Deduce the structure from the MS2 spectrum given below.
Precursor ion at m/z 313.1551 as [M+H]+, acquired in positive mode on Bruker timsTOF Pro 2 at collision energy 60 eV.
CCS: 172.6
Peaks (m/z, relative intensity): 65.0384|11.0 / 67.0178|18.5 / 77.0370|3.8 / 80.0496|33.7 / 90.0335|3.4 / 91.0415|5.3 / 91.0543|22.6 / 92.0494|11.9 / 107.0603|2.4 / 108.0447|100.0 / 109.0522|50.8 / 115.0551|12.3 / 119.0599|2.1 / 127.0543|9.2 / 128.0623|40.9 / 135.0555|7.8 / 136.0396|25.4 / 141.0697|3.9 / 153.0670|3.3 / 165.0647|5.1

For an [M+H]+ ion, the uncharged species has mass 313.1551 - 1.0073 = 312.1478 Da.
Neutral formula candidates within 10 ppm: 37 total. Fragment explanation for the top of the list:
C11H20N8OS -0.8 ppm, 99%
C18H20N2O3 +1.4 ppm, 98%
C12H21N6O2P +4.7 ppm, 99%
C11H17FN8O2 +6.3 ppm, 99%
Rather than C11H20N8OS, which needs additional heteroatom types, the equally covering C18H20N2O3 is selected (+1.4 ppm, RDBE 10).
Assigned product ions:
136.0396 C7H6NO2+, loss of C11H15NO
128.0623 C10H8+, loss of C8H13N2O3
109.0522 C6H7NO+, loss of C12H14NO2
108.0447 C6H6NO+, loss of C12H15NO2
91.0543 C7H7+, loss of C11H14N2O3; benzyl/tropylium
80.0496 C5H6N+, loss of C13H15NO3
67.0178 C4H3O+, loss of C14H18N2O2
The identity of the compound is Cc1cc(C(=O)NCC2CCOC2c2ccccc2)cc(O)n1, formula C18H20N2O3.
